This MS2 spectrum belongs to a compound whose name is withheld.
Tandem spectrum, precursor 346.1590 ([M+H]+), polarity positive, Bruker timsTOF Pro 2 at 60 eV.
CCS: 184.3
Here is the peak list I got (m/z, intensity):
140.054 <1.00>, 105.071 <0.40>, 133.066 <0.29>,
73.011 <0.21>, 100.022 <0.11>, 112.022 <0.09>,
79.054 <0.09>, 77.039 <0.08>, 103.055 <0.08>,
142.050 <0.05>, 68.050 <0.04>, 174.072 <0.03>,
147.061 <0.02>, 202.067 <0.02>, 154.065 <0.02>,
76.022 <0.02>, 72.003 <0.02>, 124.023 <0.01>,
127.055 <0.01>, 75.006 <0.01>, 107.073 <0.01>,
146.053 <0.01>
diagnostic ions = 77.039 = phenyl
formula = C18H23N3O2S
smiles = c1c(C)cc(C)cc1C(=O)NCC(=O)NC(C)(C)c1nc(C)cs1
